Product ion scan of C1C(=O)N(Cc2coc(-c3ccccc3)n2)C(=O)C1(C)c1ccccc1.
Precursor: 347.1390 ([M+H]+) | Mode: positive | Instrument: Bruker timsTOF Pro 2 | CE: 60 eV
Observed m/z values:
mz: 77.0399; 91.0552; 103.0550; 105.0346; 115.0551; 117.0709; 130.0662; 144.0818
Relative intensity: 126; 30; 999; 22; 63; 75; 122; 27
